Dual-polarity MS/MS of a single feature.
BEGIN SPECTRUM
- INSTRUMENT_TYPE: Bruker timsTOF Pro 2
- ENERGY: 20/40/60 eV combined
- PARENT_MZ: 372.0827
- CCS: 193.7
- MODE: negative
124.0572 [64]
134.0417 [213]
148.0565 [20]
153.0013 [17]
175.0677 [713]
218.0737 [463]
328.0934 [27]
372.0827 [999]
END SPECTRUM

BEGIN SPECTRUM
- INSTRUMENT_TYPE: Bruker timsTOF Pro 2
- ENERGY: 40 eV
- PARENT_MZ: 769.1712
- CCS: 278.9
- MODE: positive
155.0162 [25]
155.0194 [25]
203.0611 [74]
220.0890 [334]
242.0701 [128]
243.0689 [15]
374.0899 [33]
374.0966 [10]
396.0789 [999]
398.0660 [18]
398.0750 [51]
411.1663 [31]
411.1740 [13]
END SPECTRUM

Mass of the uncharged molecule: 373.0900 from 372.0827 as [M-H]-; 373.0910 from 769.1712 as [2M+Na]+.
Question: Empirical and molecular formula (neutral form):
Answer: C18H16FN3O3S
Question: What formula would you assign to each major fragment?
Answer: from the [M-H]- precursor, 218.0737 C11H9FN3O-, 175.0677 C10H8FN2-
Question: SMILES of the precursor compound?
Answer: Cc1cc(F)ccc1-n1ccc(C(=O)NC(CC(=O)O)c2ccsc2)n1
Question: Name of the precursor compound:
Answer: 3-{[1-(4-fluoro-2-methylphenyl)-1H-pyrazol-3-yl]formamido}-3-(thiophen-3-yl)propanoic acid
